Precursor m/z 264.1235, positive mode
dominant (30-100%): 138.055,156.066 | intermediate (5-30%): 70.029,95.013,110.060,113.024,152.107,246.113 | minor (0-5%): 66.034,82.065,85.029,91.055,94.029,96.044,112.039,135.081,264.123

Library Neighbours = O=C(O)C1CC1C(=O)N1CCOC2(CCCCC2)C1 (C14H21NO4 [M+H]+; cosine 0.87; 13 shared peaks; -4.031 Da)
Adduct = [M+H]+
Formula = C14H17NO4
Fragments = 246.113 C14H16NO3+; 156.066 C7H10NO3+; 152.107 C9H14NO+; 138.055 C7H8NO2+; 113.024 C5H5O3+; 110.060 C6H8NO+; 95.013 C5H3O2+; 70.029 C3H4NO+
Rdbe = 7
Name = 2-{[2-(2-methylphenoxy)ethyl]carbamoyl}cyclopropane-1-carboxylic acid
Smiles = O=C(O)C1CC1C(=O)NCCOc1ccccc1C
Instrument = Bruker timsTOF Pro 2
Collision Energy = 20/40/60 eV combined
Ccs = 163.3
